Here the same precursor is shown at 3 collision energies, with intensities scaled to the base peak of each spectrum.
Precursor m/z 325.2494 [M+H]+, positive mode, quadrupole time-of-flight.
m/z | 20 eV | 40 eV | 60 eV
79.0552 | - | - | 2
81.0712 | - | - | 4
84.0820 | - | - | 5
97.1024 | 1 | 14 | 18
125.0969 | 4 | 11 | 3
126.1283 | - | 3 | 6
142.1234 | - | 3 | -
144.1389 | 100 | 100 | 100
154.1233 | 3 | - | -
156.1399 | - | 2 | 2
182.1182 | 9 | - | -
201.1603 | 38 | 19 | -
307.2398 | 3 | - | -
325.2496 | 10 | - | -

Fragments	201.1603 C10H21N2O2+; 144.1389 C8H18NO+; 125.0969 C8H13O+; 97.1024 C7H13+
Formula	C18H32N2O3
Name	2-cyclohexyl-N-{2-[4-(3-hydroxypropyl)piperidin-1-yl]-2-oxoethyl}acetamide
Smiles	O=C(CC1CCCCC1)NCC(=O)N1CCC(CCCO)CC1
